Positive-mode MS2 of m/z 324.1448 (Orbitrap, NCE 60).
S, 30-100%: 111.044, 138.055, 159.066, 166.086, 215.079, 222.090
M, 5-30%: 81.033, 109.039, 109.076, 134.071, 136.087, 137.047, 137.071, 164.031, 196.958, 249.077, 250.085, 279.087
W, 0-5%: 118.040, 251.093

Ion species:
[M+H]+
Give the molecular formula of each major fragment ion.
279.087 C15H11N4O2+; 159.066 C8H7N4+; 136.087 C7H10N3+; 111.044 C6H7O2+; 81.033 C5H5O+
What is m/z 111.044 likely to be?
C6H7O2+
What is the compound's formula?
C17H17N5O2
Give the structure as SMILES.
CCOc1cc(C2N=C(N)Nc3nc4ccccc4n32)ccc1O
Identify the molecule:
4-(2-amino-1,4-dihydro[1,3,5]triazino[1,2-a]benzimidazol-4-yl)-2-ethoxyphenol
